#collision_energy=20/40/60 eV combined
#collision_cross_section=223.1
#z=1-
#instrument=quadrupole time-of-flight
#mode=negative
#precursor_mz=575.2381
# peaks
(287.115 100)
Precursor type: [2M-H]-. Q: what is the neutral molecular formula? C14H16N4O3. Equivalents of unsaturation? 9. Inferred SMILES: Cn1nccc1C1OCCC1NC(=O)c1cncc(O)c1.
